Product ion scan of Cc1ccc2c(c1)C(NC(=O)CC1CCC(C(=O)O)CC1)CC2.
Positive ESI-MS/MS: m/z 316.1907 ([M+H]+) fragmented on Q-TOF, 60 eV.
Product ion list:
intense, > 30 % at m/z 91.055 [C7H7+] / 115.055 [C9H7+] / 116.063 [C9H8+] / 131.086 [C10H11+].
moderate, 5–30 % at m/z 79.055 [C6H7+] / 81.071 [C6H9+] / 95.086 [C7H11+] / 129.070 [C10H9+].
